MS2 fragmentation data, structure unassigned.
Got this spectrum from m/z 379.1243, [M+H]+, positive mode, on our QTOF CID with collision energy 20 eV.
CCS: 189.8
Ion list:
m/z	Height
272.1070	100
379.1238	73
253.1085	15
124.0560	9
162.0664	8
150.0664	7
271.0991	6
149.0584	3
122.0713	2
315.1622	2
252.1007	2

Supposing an [M+H]+ ion, M works out to 379.1243 - 1.0073 = 378.1170 Da.
141 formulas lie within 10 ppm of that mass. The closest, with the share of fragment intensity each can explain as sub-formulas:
C16H26O6S2 -0.2 ppm, 100%
C17H17ClF2N6 -0.3 ppm, 98%
C18H23N2O3PS +0.9 ppm, 100%
C17H19FN4O3S +2.2 ppm, 100%
Coverage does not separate C17H19FN4O3S from C16H26O6S2; the formula is C17H19FN4O3S (+2.2 ppm, RDBE 10).
Going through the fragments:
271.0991 C14H12FN4O+, loss of C3H8O2S
253.1085 C14H13N4O+, loss of C3H7FO2S
162.0664 C8H8N3O+, loss of C9H12FNO2S
150.0664 C7H8N3O+, loss of C10H12FNO2S
124.0560 C7H7FN+, loss of C10H13N3O3S
What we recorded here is N-(2-fluorophenyl)-N-{[3-(1-methyl-1H-pyrazol-4-yl)-1,2-oxazol-5-yl]methyl}propane-2-sulfonamide, with formula C17H19FN4O3S and SMILES CC(C)S(=O)(=O)N(Cc1cc(-c2cnn(C)c2)no1)c1ccccc1F.
